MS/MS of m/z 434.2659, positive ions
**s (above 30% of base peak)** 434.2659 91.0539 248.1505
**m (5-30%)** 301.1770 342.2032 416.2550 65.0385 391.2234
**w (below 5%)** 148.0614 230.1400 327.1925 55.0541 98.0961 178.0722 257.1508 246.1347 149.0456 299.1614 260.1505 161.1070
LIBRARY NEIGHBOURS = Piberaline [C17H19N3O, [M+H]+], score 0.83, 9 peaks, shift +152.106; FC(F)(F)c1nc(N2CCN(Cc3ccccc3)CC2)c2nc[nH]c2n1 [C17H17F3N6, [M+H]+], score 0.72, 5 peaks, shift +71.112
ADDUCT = [M+H]+
CANDIDATE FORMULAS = C24H39N3S2 (+0.2 ppm), C24H31N7O (-0.9 ppm), C29H33F2N (+1.2 ppm); 33 CHNOPSFCl formulas within 5 ppm
FORMULA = C24H31N7O
FRAGMENTS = 416.2550 C24H30N7+; 391.2234 C22H27N6O+; 342.2032 C17H24N7O+; 301.1770 C15H21N6O+; 230.1400 C12H16N5+; 148.0614 C6H6N5+; 91.0539 C7H7+; 65.0385 C5H5+
RDBE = 13
SMILES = CC1CCN(c2nc(C(=O)N3CCN(Cc4ccccc4)CC3)nc3c2cnn3C)CC1
INSTRUMENT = Orbitrap ID-X, MSn scans merged into one pseudo-MS2
COLLISION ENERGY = stepped or merged NCE 20/40/45/60
